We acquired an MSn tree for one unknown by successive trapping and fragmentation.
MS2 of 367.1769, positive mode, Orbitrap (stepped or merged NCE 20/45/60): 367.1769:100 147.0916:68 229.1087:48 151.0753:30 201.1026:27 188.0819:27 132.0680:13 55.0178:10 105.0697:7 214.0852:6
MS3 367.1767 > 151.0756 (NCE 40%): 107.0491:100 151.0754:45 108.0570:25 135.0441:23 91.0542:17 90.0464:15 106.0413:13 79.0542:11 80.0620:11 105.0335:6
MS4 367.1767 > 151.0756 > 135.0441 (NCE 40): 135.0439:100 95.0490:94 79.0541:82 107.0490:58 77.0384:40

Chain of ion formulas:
C20H23N4O3+ -(C11H12N4O)-> C9H11O2+ -(CH4)-> C8H7O2+
So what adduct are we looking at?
[M+H]+
So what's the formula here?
C20H22N4O3
Elucidated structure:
COc1ccc(Cc2n[nH]c(Nc3cc(C)cc(C)c3)nc2=O)cc1OC
